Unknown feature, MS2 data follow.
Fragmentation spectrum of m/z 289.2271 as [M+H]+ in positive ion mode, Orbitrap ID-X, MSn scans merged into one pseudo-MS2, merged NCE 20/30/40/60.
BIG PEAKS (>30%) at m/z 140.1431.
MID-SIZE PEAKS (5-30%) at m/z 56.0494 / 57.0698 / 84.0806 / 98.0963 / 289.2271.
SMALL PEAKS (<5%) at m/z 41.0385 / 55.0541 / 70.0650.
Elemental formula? C18H28N2O. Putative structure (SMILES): CCCCN1CCCCC1C(=O)Nc1c(C)cccc1C. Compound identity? Levobupivacaine.
